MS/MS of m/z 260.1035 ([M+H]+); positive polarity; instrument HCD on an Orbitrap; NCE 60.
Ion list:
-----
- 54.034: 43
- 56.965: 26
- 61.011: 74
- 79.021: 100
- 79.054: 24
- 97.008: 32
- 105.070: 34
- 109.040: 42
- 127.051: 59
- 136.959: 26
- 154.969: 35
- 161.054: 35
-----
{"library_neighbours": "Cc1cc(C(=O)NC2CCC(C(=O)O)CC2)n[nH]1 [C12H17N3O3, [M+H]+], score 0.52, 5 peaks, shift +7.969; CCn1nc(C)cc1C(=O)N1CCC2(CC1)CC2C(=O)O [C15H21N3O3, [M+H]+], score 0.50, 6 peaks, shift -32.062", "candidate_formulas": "C8H16F3N3OS (-1.5 ppm), C7H19Cl2N5O (-1.7 ppm), C13H13N3O3 (+2.1 ppm), C10H14FN3O4 (-2.4 ppm), C10H20ClF2NS (-4.2 ppm); 9 CHNOPSFCl formulas within 5 ppm", "formula": "C13H13N3O3"}
